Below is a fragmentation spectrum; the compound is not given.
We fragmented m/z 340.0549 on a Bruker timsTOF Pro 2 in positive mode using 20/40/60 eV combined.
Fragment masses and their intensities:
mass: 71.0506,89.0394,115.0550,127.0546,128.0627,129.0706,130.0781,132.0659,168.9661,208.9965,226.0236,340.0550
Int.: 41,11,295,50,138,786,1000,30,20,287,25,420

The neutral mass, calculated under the [M+H]+ assumption, is 340.0549 - 1.0073 = 339.0476 Da.
The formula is C15H18BrNO3 (+1.8 ppm, RDBE 7).
Here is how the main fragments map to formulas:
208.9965 C10H10Br+, loss of C5H9NO3
130.0781 C10H10+, loss of C5H9BrNO3
129.0706 C10H9+, loss of C5H10BrNO3
128.0627 C10H8+, loss of C5H11BrNO3
115.0550 C9H7+, loss of C6H12BrNO3
Fragment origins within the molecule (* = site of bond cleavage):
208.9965 *C1CC(c2ccc(Br)cc2)C1
130.0781 *c1ccc(C2CC(*)C2)cc1
129.0706 *c1ccc(C2CC(*)C2)cc1
128.0627 *c1ccc(C2CC(*)C2)cc1
ID: C1C(NC(=O)C2(O)CCOC2)CC1c1ccc(Br)cc1  FORMULA: C15H18BrNO3
